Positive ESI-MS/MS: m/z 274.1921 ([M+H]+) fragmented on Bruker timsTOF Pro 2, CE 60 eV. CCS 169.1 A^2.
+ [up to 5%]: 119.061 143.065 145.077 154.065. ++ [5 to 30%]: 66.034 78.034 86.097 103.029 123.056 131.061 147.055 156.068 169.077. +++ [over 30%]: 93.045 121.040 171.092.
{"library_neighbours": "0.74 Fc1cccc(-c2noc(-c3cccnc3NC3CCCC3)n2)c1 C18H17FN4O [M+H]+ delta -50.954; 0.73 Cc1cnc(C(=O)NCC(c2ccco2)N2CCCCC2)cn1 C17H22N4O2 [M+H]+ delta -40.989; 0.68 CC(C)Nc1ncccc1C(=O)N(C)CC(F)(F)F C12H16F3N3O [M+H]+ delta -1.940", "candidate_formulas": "C16H23N3O (+2.6 ppm), C15H28ClNO (-4.1 ppm), C9H20FN9 (+8.2 ppm); 7 CHNOPSFCl formulas within 10 ppm", "formula": "C16H23N3O", "precursor_ion": "C16H24N3O+", "fragments": "171.092 C11H11N2+, 121.040 C6H5N2O+, 93.045 C5H5N2+", "groups": "amide, pyridine, pyrrolidine", "smiles": "CC1CCN(C(=O)c2cccnc2NC2CCCC2)C1"}
